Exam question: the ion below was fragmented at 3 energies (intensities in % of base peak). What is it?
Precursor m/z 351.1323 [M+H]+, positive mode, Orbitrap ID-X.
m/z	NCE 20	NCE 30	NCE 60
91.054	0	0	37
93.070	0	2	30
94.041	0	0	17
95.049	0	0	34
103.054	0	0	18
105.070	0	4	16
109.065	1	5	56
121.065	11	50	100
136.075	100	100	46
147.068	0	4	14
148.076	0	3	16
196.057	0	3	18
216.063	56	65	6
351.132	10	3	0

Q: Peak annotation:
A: 216.063 C10H9F3NO+; 196.057 C10H8F2NO+; 148.076 C9H10NO+; 147.068 C9H9NO+; 136.075 C8H10NO+; 109.065 C7H9O+; 105.070 C8H9+; 103.054 C8H7+
Q: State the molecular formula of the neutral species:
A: C18H17F3N2O2
Q: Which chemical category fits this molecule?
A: Benzenoids > Benzene and substituted derivatives > Anilides
Q: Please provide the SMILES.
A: COc1cccc(C=NN(C(=O)C(F)(F)F)c2ccc(C)cc2C)c1
